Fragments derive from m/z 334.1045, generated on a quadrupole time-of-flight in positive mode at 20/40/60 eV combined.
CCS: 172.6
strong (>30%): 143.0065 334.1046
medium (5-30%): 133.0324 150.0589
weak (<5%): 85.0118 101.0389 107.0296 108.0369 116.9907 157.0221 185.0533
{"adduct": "[M+H]+", "formula": "C15H21ClFNO2S", "groups": "secondary amine; benzene ring; aryl fluoride; aryl chloride", "smiles": "CC(C)(CNC1CCCS(=O)(=O)C1)c1cccc(Cl)c1F"}
